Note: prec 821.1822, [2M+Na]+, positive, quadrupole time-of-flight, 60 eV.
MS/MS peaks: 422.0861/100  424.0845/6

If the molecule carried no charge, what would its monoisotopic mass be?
399.0961
Assigned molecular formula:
C18H17ClF3N3O2
In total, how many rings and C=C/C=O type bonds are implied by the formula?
10
